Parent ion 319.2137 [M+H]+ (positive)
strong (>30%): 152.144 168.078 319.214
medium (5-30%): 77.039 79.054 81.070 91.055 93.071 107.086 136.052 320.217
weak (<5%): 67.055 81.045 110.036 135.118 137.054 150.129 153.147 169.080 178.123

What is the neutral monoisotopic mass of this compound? 318.2056. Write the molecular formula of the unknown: C17H26N4O2. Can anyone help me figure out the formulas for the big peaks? 168.078 C7H10N3O2+; 152.144 C10H18N+; 136.052 C6H6N3O+; 93.071 C7H9+; 79.054 C6H7+. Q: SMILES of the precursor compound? COCCn1ccc(NC(=O)N2CCCC3(CC=CCC3)C2)n1. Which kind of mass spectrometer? Bruker timsTOF Pro 2. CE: 20/40/60 eV combined. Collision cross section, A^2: 177.3.
